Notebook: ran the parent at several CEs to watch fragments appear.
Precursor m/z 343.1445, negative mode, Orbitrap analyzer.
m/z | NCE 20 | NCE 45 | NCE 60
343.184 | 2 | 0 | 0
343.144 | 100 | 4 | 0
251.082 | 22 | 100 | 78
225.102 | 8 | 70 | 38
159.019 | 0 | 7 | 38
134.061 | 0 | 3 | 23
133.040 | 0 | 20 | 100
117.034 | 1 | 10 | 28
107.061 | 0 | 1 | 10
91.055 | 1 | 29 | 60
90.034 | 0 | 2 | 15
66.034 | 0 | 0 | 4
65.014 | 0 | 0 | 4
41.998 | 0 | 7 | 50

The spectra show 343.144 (C22H19N2O2-) as the strongest signal at low energy, with 133.040 (C7H5N2O-) taking its place at high energy.
1. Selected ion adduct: [M-H]-
2. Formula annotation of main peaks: 251.082 C15H11N2O2-; 225.102 C14H13N2O-; 159.019 C8H3N2O2-; 134.061 C8H8NO-; 133.040 C7H5N2O-; 117.034 C8H5O-; 91.055 C7H7-; 90.034 C6H4N-
3. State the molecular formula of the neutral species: C22H20N2O2
4. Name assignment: 2-methyl-N-{3-[(phenylacetyl)amino]phenyl}benzamide
5. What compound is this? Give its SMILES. Cc1ccccc1C(=O)Nc1cccc(NC(=O)Cc2ccccc2)c1
